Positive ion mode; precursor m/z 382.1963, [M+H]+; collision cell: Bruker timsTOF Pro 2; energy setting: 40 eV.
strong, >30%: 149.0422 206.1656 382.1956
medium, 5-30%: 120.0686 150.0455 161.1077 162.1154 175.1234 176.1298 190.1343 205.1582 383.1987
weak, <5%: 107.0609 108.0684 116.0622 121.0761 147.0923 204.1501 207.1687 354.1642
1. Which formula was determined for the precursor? C22H28N3OS+
2. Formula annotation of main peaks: 206.1656 C12H20N3+; 175.1234 C11H15N2+; 162.1154 C10H14N2+; 161.1077 C10H13N2+; 149.0422 C9H9S+
3. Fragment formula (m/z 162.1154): C10H14N2+
4. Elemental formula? C22H27N3OS
5. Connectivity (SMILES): CN(CC1CCN(c2ccncc2)CC1)C(=O)C1CCSc2ccccc21
